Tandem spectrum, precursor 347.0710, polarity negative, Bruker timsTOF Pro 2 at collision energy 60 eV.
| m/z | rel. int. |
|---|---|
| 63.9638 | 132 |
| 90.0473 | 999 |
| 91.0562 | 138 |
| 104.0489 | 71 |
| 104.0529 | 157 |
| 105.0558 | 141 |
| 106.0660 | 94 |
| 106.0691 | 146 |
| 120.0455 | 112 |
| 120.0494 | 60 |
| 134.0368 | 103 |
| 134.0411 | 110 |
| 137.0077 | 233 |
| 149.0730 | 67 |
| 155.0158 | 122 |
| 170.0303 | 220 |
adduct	[M-H]-
precursor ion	C16H15N2O5S-
fragments	170.0303 C7H8NO2S-, 137.0077 C7H5OS-, 91.0562 C7H7-, 90.0473 C7H6-, 63.9638 O2S-
formula	C16H16N2O5S
smiles	Cc1cc(C(=O)O)ccc1S(=O)(=O)N(C)c1ccc(C(N)=O)cc1
name	4-[(4-carbamoylphenyl)(methyl)sulfamoyl]-3-methylbenzoic acid
